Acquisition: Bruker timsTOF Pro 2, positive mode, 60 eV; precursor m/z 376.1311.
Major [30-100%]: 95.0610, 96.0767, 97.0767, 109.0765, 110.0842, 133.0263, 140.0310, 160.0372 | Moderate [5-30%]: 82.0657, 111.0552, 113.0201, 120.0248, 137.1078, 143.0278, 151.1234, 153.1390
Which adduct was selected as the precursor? [M+H]+
Ion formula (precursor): C16H21F3N3O2S+
Based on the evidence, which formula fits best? C16H20F3N3O2S
Rings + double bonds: 7
Name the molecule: 2-{[(1-butyl-4,5-dimethyl-1H-imidazol-2-yl)sulfonyl]methyl}-5-(trifluoromethyl)pyridine
Canonical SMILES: CCCCn1c(S(=O)(=O)Cc2ccc(C(F)(F)F)cn2)nc(C)c1C
